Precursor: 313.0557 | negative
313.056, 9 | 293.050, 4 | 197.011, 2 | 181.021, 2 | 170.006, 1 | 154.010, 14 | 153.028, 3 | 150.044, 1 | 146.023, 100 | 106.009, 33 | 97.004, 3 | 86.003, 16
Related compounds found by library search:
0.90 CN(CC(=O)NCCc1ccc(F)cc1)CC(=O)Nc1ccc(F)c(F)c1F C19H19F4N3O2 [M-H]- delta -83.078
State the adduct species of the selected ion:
[M-H]-
Neutral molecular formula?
C12H9F3N4O3
Assign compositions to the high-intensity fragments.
154.010 C7H2F2NO-, 146.023 C6H3F3N-, 106.009 C6HFN-
Which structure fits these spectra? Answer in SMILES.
Cc1noc(CNC(=O)C(=O)Nc2cc(F)c(F)cc2F)n1
Instrument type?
Bruker timsTOF Pro 2
Collision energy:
20/40/60 eV combined
Collision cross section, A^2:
169.0
